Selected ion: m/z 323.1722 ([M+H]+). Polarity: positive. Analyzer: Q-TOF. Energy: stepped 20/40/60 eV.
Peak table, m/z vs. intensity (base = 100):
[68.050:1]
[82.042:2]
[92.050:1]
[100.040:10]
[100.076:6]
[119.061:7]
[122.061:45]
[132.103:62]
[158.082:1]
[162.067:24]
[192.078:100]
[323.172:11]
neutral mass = 322.1641
precursor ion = C15H23N4O4+
fragments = 192.078 C9H10N3O2+; 162.067 C8H8N3O+; 132.103 C6H14NO2+; 119.061 C7H7N2+; 100.040 C4H6NO2+
formula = C15H22N4O4
rdbe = 7
groups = methoxy, urea, pyrrolidine, pyrimidine
smiles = COC1CN(C(=O)NCc2ncc3c(n2)CCOC3)CC1OC
